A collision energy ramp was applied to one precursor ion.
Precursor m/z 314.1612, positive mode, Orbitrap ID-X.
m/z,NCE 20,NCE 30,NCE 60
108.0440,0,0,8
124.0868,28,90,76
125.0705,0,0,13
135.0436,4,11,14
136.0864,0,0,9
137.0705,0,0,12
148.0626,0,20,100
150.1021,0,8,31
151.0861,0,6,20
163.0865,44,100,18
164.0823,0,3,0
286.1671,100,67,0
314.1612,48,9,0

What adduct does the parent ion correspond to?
[M+H]+
Fragment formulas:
286.1671 C15H20N5O+; 163.0865 C9H11N2O+; 151.0861 C8H11N2O+; 150.1021 C8H12N3+; 137.0705 C7H9N2O+; 125.0705 C6H9N2O+; 124.0868 C6H10N3+
Molecular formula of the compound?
C16H19N5O2
Top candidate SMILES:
COc1cc(N2CCN(c3nc(C)cc(C)n3)CC2=O)ccn1
